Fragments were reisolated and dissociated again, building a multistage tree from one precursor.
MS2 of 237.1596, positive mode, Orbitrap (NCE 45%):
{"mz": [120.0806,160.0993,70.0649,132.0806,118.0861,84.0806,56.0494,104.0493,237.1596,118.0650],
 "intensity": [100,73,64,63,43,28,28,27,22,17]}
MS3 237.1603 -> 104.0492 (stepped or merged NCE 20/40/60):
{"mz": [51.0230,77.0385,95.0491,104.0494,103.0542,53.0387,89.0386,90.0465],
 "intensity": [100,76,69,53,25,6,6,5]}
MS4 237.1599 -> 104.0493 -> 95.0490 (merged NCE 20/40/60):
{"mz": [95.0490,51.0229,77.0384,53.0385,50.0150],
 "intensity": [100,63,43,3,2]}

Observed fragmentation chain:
C13H21N2O2+ -(C6H15NO2)-> C7H6N+
adduct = [M+H]+
formula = C13H20N2O2
class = Piperazines
smiles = OCC(O)CN1CCN(c2ccccc2)CC1
